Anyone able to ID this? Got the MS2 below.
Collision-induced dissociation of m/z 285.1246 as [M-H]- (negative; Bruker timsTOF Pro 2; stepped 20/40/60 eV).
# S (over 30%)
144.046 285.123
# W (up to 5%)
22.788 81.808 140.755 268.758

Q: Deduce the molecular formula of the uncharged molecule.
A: C16H18N2O3
Q: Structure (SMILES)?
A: O=C(NCC1(O)CCCC1)c1c[nH]c(=O)c2ccccc12
